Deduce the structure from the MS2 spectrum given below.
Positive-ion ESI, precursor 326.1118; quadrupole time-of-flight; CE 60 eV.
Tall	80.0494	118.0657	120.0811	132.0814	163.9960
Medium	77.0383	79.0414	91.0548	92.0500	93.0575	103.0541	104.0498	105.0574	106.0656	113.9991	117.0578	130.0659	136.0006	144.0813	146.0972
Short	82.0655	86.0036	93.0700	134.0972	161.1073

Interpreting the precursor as [M+H]+ gives M = 326.1118 - 1.0073, i.e. 325.1045 Da.
formula_candidates=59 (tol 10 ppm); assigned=C15H14F3N3O2; error=+2.2 ppm; rdbe=9
Major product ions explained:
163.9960 C5HF3NO2+, loss of C10H14N2
144.0813 C10H10N+, loss of C5H5F3N2O2
120.0811 C8H10N+, loss of C7H5F3N2O2
118.0657 C8H8N+, loss of C7H7F3N2O2
117.0578 C8H7N+, loss of C7H8F3N2O2
106.0656 C7H8N+, loss of C8H7F3N2O2
93.0575 C6H7N+, loss of C9H8F3N2O2
91.0548 C7H7+, loss of C8H8F3N3O2
80.0494 C5H6N+, loss of C10H9F3N2O2
It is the C15H14F3N3O2 compound drawn as FC(F)(F)c1ocnc1C(=O)N1CCC(c2ccncc2)CC1.
